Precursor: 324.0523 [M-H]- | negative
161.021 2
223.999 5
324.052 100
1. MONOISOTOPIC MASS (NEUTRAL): 325.0596
2. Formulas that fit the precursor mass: C12H14F3NO4S (0.0 ppm), C13H7F4N5O (+2.8 ppm), C11H13F2NO8 (-4.1 ppm), C9H15N3O8S (+4.9 ppm); 40 CHNOPSFCl formulas within 5 ppm
3. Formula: C12H14F3NO4S
4. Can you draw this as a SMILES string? O=S(=O)(NCC1(O)CCOC1)c1ccc(C(F)(F)F)cc1
5. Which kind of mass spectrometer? Orbitrap ID-X
6. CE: NCE 20
